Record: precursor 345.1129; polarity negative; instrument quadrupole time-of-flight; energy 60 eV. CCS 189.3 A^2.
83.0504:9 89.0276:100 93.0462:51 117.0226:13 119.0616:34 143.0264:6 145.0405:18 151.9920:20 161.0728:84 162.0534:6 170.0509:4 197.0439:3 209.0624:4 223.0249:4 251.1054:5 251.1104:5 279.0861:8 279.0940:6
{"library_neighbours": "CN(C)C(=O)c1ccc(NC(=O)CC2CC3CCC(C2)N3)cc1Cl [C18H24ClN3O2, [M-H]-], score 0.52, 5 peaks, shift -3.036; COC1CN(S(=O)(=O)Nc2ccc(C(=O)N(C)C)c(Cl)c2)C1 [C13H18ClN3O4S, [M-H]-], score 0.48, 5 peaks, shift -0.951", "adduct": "[M-H]-", "neutral_mass": "346.1197", "candidate_formulas": "C20H20F2OS (-0.3 ppm), C12H22ClF3N4S (-1.2 ppm), C17H19ClN4O2 (+1.5 ppm), C10H21F3N6S2 (-5.6 ppm); 88 CHNOPSFCl formulas within 10 ppm", "formula": "C17H19ClN4O2", "precursor_ion": "C17H18ClN4O2-", "rdbe": "10", "smiles": "CCc1nc(C)ncc1C(=O)Nc1ccc(C(=O)N(C)C)c(Cl)c1"}
